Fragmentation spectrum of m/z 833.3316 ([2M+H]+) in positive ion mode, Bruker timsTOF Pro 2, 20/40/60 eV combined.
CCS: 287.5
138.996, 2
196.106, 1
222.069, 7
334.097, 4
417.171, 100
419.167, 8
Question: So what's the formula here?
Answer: C21H25ClN4O3
Question: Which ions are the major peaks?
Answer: 222.069 C12H13ClNO+
Question: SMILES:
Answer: c1cc(Cl)ccc1C(=O)N1CCCC(n2ncc(N3CCC(O)CC3)cc2=O)C1
